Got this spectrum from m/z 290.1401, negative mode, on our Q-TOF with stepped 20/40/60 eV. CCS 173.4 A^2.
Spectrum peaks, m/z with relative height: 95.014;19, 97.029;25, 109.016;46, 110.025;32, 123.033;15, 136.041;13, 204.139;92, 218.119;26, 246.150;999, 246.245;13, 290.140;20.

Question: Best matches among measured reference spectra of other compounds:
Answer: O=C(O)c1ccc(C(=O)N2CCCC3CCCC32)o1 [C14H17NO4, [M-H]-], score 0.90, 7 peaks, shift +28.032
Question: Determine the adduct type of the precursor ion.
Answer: [M-H]-
Question: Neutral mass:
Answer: 291.1471
Question: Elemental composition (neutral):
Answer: C16H21NO4
Question: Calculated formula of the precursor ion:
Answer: C16H20NO4-
Question: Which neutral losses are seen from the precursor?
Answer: CO2 (carbon dioxide) to 246.150
Question: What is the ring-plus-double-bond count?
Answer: 7
Question: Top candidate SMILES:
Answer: O=C(O)c1ccc(C(=O)N2CCCC2C2CCCCC2)o1
Question: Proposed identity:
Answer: 5-(2-cyclohexylpyrrolidine-1-carbonyl)furan-2-carboxylic acid
